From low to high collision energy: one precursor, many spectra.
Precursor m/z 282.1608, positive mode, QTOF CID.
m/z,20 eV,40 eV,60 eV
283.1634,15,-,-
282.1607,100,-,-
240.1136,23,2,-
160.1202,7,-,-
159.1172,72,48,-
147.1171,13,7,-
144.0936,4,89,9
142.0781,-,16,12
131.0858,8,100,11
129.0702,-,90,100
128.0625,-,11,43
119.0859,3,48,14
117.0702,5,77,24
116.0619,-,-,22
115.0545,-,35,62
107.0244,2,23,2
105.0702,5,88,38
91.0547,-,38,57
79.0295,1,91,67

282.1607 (C17H20N3O+) dominates at low energy and 129.0702 (C10H9+) at high energy.
- Selected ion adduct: [M+H]+
- Peak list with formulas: 240.1136 C14H14N3O+, 159.1172 C12H15+, 147.1171 C11H15+, 144.0936 C11H12+, 142.0781 C11H10+, 131.0858 C10H11+, 129.0702 C10H9+, 128.0625 C10H8+
- Elemental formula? C17H19N3O
- Suggested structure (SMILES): c1nccnc1C(=O)N1CCc2c(cccc2C(C)C)C1
- Which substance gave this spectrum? 5-(propan-2-yl)-2-(pyrazine-2-carbonyl)-1,2,3,4-tetrahydroisoquinoline
